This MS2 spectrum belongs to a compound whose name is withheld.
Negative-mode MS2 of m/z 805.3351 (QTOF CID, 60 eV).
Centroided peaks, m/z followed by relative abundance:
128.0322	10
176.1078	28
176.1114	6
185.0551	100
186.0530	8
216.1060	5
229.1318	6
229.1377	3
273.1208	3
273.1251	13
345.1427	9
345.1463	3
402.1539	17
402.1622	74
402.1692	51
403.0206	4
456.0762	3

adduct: [2M-H]-
formula: C21H23F2N3O3
smiles: CC(C)(C)c1ccc(C(=O)NCC(=O)NCC(=O)Nc2ccc(F)c(F)c2)cc1
name: 2-[(4-tert-butylphenyl)formamido]-N-{[(3,4-difluorophenyl)carbamoyl]methyl}acetamide
